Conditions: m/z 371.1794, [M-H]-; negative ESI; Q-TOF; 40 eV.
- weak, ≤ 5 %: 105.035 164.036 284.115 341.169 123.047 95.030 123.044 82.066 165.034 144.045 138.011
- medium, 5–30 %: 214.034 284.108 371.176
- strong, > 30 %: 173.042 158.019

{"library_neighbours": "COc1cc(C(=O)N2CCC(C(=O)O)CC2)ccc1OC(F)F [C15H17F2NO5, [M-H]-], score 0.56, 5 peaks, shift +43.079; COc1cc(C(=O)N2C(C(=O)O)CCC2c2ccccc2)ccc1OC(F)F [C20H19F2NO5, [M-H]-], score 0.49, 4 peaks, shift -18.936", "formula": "C18H26F2N2O4", "fragments": "214.034 C9H6F2NO3-; 173.042 C8H7F2O2-; 164.036 C8H6NO3-; 158.019 C7H4F2O2-", "groups": "amide; methoxy; tertiary amine; benzene ring; morpholine", "smiles": "COc1cc(C(=O)NCC(C(C)C)N2CCOCC2)ccc1OC(F)F", "name": "4-(difluoromethoxy)-3-methoxy-N-[3-methyl-2-(morpholin-4-yl)butyl]benzamide"}
